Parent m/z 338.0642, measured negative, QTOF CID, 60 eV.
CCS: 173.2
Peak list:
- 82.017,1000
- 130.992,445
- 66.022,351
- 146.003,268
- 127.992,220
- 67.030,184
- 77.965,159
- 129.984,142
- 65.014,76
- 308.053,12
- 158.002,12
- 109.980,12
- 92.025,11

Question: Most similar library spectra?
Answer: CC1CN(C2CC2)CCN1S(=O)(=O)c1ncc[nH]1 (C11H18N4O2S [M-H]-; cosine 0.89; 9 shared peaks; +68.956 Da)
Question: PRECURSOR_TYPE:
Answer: [M-H]-
Question: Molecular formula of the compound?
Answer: C14H17N3O3S2
Question: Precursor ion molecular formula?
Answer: C14H16N3O3S2-
Question: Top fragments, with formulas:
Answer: 146.003 C3H4N3O2S-; 130.992 C3H3N2O2S-; 127.992 C3H2N3OS-; 67.030 C3H3N2-; 66.022 C3H2N2-
Question: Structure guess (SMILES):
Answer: O=S(=O)(c1ncc[nH]1)N1CCC2(CC1)OCCc1ccsc12
